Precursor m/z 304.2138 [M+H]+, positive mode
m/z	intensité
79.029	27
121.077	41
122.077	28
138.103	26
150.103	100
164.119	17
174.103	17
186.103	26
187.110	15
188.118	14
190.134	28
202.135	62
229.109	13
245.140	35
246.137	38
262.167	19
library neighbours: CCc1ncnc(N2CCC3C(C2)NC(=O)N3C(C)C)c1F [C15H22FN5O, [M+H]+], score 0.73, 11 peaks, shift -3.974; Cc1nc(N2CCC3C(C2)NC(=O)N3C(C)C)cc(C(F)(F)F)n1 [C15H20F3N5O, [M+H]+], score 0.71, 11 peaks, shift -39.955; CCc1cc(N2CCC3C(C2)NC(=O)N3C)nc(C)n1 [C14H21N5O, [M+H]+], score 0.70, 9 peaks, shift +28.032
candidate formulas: C16H25N5O (+2.0 ppm), C14H30N3O2P (-3.4 ppm), C16H33NS2 (+3.6 ppm), C15H29NO5 (+6.4 ppm), C13H29N5OS (-9.1 ppm); 8 CHNOPSFCl formulas within 10 ppm
formula: C16H25N5O
precursor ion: C16H26N5O+
groups: urea, piperidine, pyrimidine
smiles: CC(C)c1nccc(N2CCC3C(C2)NC(=O)N3C(C)C)n1
instrument: Bruker timsTOF Pro 2
collision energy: 60 eV
ccs: 171.1
